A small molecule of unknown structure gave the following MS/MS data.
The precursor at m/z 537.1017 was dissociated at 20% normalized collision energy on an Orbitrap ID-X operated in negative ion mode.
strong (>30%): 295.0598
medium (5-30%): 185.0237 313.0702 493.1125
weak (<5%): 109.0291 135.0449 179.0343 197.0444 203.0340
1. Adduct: [M-H]-
2. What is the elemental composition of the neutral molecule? C27H22O12
3. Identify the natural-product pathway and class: Shikimates and Phenylpropanoids > Lignans
4. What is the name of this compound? Lithospermic acid
5. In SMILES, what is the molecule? O=C(C=Cc1ccc(O)c2c1C(C(=O)O)C(c1ccc(O)c(O)c1)O2)OC(Cc1ccc(O)c(O)c1)C(=O)O
6. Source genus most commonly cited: Salvia
